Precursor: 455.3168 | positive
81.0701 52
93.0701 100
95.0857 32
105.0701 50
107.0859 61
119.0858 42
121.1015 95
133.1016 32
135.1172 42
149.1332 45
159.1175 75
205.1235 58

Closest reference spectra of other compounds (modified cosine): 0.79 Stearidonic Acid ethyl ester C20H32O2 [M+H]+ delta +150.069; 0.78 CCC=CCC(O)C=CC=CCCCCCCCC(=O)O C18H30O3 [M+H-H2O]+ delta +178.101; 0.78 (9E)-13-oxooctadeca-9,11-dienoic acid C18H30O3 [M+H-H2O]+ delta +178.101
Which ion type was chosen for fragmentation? [M+H]+
neutral_monoisotopic_mass: 454.3083
Empirical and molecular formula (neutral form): C29H42O4
Classify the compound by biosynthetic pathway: Terpenoids / Steroids / Ergostane steroids
Report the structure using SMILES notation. C=C(CCC(C)C1CCC2C3=C(C(=O)CC21C)C1(C)CCC(=O)C(C)C1CC3)C(C)C(=O)O
Which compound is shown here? Antcin A
Instrument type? Orbitrap ID-X
Which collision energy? 60% (normalized)
